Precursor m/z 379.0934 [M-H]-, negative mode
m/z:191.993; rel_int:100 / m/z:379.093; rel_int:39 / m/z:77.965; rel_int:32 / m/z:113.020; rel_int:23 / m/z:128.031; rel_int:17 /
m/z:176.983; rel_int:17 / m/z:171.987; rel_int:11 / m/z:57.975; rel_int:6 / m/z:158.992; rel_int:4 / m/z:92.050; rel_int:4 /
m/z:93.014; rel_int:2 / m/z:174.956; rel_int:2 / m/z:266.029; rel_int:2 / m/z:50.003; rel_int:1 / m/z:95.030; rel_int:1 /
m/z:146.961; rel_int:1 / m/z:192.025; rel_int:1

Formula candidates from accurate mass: C18H18F2N2O3S (+0.1 ppm), C17H17FN2O7 (-3.4 ppm), C13H21FN4O4S2 (+4.9 ppm); 82 CHNOPSFCl formulas within 5 ppm
Deduce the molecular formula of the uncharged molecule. C18H18F2N2O3S
Which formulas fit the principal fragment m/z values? 191.993 C6H4F2NO2S-, 176.983 C6H3F2O2S-, 113.020 C6H3F2-, 77.965 NO2S-, 57.975 CNS-
Deduced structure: O=C(Nc1ccccc1)C1CCN(S(=O)(=O)c2cccc(F)c2F)CC1
MS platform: Orbitrap ID-X
Collision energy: stepped or merged NCE 20/30/60
